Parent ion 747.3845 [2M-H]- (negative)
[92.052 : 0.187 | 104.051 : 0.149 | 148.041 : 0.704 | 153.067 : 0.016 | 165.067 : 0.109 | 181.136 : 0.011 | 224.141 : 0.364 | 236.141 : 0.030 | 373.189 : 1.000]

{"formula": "C19H26N4O4", "fragments": "224.141 C11H18N3O2-, 148.041 C8H6NO2-, 92.052 C6H6N-", "groups": "carboxylic acid; amide; urea; pyridine; piperidine; pyrrolidine", "smiles": "O=C(NC(Cc1ccncc1)C(=O)O)C1CCN(C(=O)N2CCCC2)CC1", "instrument": "Bruker timsTOF Pro 2", "collision_energy": "60 eV", "ccs": "269.9"}
